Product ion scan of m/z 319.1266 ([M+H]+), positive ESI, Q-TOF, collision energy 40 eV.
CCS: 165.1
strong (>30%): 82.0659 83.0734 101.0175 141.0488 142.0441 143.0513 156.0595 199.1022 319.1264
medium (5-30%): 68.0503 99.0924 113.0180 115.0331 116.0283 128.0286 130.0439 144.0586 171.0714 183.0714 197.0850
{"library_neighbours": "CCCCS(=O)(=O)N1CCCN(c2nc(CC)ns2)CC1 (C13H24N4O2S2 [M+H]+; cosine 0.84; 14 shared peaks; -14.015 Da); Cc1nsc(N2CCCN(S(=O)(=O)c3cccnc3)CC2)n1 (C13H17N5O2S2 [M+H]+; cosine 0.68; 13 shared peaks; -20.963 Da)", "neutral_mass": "318.1184", "formula": "C12H22N4O2S2", "fragments": "199.1022 C8H15N4S+, 156.0595 C6H10N3S+, 142.0441 C5H8N3S+, 83.0734 C5H9N+, 82.0659 C5H8N+", "smiles": "Cc1nsc(N2CCCN(S(=O)(=O)CC(C)C)CC2)n1"}
